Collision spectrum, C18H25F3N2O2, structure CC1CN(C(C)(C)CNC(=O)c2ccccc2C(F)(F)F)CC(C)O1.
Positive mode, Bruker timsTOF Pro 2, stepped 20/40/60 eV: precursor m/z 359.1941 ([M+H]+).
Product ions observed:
below 5% | 130.029 [C8H4NO+]
5-30% | 98.097 [C6H12N+] 116.107 [C6H14NO+] 224.088 [C12H12F2NO+]
above 30% of base peak | 145.026 [C7H4F3+] 173.021 [C8H4F3O+] 244.095 [C12H13F3NO+] 359.195 [C18H26F3N2O2+]
